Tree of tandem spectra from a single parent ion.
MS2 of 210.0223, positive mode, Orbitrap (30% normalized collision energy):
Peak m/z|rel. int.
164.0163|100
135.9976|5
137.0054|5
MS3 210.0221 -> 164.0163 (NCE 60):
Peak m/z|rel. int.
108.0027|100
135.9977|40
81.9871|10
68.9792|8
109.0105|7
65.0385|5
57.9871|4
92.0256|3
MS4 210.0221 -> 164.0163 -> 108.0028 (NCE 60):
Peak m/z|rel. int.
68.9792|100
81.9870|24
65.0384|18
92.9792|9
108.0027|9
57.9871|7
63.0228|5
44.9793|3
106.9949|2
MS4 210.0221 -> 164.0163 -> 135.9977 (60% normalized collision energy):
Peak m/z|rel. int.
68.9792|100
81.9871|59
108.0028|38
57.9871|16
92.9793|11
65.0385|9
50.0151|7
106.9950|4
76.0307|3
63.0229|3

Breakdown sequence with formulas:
C9H8NO3S+ -(CH2O2)-> C8H6NOS+ -(CH2N)-> C7H4OS+
{"adduct": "[M+H]+", "formula": "C9H7NO3S", "smiles": "O=C(O)Cn1sc2ccccc2c1=O"}
